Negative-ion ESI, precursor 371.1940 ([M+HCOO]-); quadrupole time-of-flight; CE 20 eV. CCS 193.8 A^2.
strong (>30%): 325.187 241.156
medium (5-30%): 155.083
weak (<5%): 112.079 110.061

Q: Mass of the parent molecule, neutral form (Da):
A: 326.1954
Q: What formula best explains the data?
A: C15H26N4O4
Q: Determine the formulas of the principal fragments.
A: 325.187 C15H25N4O4-, 241.156 C12H21N2O3-, 155.083 C7H11N2O2-
Q: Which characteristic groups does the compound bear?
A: methoxy, urea
Q: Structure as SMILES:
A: CCC(COC)NC(=O)NC(c1nc(C)no1)C1CCOCC1
